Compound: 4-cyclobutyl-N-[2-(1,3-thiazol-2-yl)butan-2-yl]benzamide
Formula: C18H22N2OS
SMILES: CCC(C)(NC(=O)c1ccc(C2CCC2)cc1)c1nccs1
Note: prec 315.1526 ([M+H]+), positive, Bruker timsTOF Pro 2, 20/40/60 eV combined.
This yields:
315.1541 ... 59 = C18H23N2OS+
176.1080 ... 65 = C11H14NO+
159.0811 ... 198 = C11H11O+
140.0536 ... 999 = C7H10NS+
131.0497 ... 258 = C9H7O+
125.0299 ... 78 = C6H7NS+
124.0223 ... 22 = C6H6NS+
112.0220 ... 24 = C5H6NS+
103.0547 ... 79 = C8H7+
99.0140 ... 52
98.0065 ... 105
CCS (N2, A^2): 179.0
